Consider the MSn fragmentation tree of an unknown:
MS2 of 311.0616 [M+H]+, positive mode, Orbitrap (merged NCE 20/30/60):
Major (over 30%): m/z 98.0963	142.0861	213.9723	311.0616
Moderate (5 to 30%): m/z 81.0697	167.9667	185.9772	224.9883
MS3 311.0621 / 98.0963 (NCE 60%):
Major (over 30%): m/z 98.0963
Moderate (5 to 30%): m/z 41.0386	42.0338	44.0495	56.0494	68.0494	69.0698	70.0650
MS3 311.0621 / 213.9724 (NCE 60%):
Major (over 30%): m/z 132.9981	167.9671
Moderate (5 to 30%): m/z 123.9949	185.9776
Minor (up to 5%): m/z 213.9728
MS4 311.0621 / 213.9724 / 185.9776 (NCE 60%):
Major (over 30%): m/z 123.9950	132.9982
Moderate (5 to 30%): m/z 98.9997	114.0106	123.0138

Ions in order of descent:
C14H16ClN2O2S+, minus C8H4ClNO2S gives C6H12N+
Question: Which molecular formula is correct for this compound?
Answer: C14H15ClN2O2S
Question: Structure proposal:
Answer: O=C(c1nc2cc(Cl)ccc2s1)N1CCC(CO)CC1
